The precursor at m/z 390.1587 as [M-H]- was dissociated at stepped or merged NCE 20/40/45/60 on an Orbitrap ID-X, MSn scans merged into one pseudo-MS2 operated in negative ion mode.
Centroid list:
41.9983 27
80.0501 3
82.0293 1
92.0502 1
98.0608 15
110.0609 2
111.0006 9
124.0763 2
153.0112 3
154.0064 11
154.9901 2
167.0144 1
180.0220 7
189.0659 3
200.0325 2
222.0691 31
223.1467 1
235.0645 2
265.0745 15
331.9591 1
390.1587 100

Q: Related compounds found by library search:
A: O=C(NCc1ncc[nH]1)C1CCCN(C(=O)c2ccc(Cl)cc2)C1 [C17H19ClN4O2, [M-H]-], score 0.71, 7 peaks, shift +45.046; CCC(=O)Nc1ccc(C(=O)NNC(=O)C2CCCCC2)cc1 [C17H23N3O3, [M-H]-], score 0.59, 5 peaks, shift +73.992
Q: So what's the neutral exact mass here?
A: 391.1663
Q: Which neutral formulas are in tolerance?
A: C19H26N3O4P (-0.3 ppm), C20H26ClN3O3 (-0.7 ppm), C15H26ClF4N3O2 (+2.6 ppm), C13H32Cl2N5O2P (-2.8 ppm), C18H31ClNO4P (-5.0 ppm); 51 CHNOPSFCl formulas within 5 ppm
Q: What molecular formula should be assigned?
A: C20H26ClN3O3
Q: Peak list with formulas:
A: 265.0745 C13H14ClN2O2-, 222.0691 C12H13ClNO-, 41.9983 CNO-
Q: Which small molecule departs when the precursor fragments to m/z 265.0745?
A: C7H11NO
Q: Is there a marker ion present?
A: 41.9983 = cyanate
Q: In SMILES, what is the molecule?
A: c1(C(=O)N2CCCC(C(=O)NC3CC(=O)N(C(C)C)C3)C2)ccc(Cl)cc1
